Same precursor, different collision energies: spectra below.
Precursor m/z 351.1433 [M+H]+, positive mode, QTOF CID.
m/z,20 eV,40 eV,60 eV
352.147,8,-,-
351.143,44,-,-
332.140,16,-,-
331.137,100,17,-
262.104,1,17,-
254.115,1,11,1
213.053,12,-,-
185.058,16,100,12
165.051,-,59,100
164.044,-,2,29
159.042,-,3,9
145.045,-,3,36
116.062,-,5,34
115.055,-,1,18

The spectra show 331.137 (C17H17F2N4O+) as the strongest signal at low energy, with 165.051 (C10H7F2+) taking its place at high energy.
1. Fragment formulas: 331.137 C17H17F2N4O+; 262.104 C15H14F2NO+; 254.115 C14H15F3N+; 213.053 C11H8F3O+; 185.058 C10H8F3+; 165.051 C10H7F2+; 145.045 C10H6F+; 115.055 C9H7+
2. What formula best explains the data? C17H17F3N4O
3. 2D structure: C1(n2cncn2)CCN(C(=O)C2(c3ccc(C(F)(F)F)cc3)CC2)C1
